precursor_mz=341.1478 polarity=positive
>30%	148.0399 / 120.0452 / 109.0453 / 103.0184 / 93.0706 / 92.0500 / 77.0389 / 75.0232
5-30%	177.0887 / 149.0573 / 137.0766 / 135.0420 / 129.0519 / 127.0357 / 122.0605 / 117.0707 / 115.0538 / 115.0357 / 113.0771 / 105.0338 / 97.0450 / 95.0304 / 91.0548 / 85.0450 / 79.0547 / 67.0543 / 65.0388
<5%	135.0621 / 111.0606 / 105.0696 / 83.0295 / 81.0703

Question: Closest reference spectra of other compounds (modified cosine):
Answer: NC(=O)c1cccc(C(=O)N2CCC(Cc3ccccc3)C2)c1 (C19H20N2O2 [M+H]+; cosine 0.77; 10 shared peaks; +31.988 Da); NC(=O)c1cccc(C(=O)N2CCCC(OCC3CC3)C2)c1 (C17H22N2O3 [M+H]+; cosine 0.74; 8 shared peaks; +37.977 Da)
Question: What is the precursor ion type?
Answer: [M+H]+
Question: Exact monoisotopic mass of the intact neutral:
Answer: 340.1399
Question: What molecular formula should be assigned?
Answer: C17H19F3N2O2
Question: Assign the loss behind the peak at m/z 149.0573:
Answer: C10H12N2O2
Question: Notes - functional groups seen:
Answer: amide, benzene ring, piperidine, pyrrolidine, trifluoromethyl
Question: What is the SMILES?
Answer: NC(=O)c1cccc(C(=O)N2C3CCC2CC(CC(F)(F)F)C3)c1
Question: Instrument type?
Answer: Bruker timsTOF Pro 2
Question: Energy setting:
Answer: 60 eV
Question: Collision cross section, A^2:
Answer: 176.9
